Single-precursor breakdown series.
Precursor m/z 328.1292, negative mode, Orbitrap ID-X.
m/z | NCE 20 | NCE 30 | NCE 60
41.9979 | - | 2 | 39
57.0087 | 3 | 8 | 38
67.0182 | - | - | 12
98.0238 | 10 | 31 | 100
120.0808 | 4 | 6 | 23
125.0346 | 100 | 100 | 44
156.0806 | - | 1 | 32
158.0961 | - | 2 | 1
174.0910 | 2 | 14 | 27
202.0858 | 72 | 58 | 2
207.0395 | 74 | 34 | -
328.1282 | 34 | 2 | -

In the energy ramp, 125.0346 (C5H5N2O2-) starts as the base peak and 98.0238 (C4H4NO2-) ends as it.
Anyone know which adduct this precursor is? [M-H]-. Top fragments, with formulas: 207.0395 C9H7N2O4-; 202.0858 C12H12NO2-; 174.0910 C11H12NO-; 156.0806 C11H10N-; 125.0346 C5H5N2O2-; 120.0808 C8H10N-; 98.0238 C4H4NO2-; 67.0182 C4H3O-. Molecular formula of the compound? C17H19N3O4. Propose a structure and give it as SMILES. N(C(=O)CCC(=O)NNC(=O)c1ccco1)c1ccc(C)cc1C.
